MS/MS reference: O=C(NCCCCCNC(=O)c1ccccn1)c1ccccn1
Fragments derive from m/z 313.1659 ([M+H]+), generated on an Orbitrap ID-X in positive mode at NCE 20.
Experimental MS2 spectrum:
123.0553 4 C6H7N2O+
135.0553 10 C7H7N2O+
190.1340 2 C11H16N3+
191.1178 100 C11H15N2O+
295.1554 10 C17H19N4O+
313.1659 75 C17H21N4O2+
